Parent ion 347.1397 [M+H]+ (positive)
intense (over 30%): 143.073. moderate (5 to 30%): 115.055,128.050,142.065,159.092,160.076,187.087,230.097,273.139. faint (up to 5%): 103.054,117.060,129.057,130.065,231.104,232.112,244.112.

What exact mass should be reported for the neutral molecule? 346.1317
From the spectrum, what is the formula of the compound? C21H18N2O3
Propose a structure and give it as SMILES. Cc1cc(C(=O)NC2(C(=O)O)Cc3ccccc3C2)c2ccccc2n1
Assigned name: 2-(2-methylquinoline-4-amido)-2,3-dihydro-1H-indene-2-carboxylic acid
Which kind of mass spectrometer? Bruker timsTOF Pro 2
Energy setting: 60 eV
Collision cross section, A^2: 187.2
